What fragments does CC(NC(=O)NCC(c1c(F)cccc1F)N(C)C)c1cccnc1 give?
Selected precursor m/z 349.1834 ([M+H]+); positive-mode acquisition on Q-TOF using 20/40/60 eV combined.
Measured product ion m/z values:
m/z=349.1841 | intensity=22 | ann=C18H23F2N4O+ / m/z=304.1264 | intensity=70 | ann=C16H16F2N3O+ / m/z=227.0995 | intensity=10 | ann=C11H13F2N2O+ / m/z=201.1201 | intensity=17 | ann=C10H15F2N2+ / m/z=199.0686 | intensity=4 | ann=C9H9F2N2O+ / m/z=184.0936 | intensity=16 | ann=C10H12F2N+ / m/z=182.0415 | intensity=3 | ann=C9H6F2NO+ / m/z=164.0310 | intensity=3 | ann=C9H4F2N+ / m/z=156.0623 | intensity=100 | ann=C8H8F2N+ / m/z=149.0714 | intensity=58 | ann=C8H9N2O+ / m/z=139.0358 | intensity=4 | ann=C8H5F2+ / m/z=136.0560 | intensity=29 | ann=C8H7FN+ / m/z=135.0484 | intensity=4 / m/z=134.0467 | intensity=4 | ann=C7H6N2O+ / m/z=119.0295 | intensity=3 | ann=C8H4F+ / m/z=116.0500 | intensity=3 / m/z=109.0453 | intensity=31 | ann=C7H6F+ / m/z=106.0647 | intensity=45 | ann=C7H8N+ / m/z=78.0348 | intensity=5 / m/z=77.0393 | intensity=3
CCS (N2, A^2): 180.2
